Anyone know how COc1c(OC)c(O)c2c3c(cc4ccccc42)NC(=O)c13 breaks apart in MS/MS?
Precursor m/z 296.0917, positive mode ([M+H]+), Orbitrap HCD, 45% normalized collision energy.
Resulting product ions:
| m/z | rel. int. | ion |
|---|---|---|
| 281.069 | 9 | C16H11NO4+ |
| 266.045 | 13 | C15H8NO4+ |
| 263.058 | 100 | C16H9NO3+ |
| 238.050 | 15 | C14H8NO3+ |
| 236.071 | 3 | C15H10NO2+ |
| 235.063 | 10 | C15H9NO2+ |
| 207.068 | 34 | C14H9NO+ |
| 179.073 | 5 |  |
| 152.062 | 2 |  |
